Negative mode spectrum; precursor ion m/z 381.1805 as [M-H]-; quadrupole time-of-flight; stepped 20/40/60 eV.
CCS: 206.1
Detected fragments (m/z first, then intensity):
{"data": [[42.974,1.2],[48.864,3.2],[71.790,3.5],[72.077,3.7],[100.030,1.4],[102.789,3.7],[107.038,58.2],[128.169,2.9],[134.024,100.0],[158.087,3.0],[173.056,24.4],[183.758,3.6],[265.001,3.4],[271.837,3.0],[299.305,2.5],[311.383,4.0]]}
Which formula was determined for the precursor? C22H25N2O4-
Which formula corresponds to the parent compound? C22H26N2O4
Degrees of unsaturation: 11
Substructures: amide, phenol, methoxy, benzene ring
Proposed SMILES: CCN(CC(=O)Nc1ccccc1OC)C(=O)C1CCCc2c(O)cccc21
Proposed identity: 2-[N-ethyl-1-(5-hydroxy-1,2,3,4-tetrahydronaphthalen-1-yl)formamido]-N-(2-methoxyphenyl)acetamide
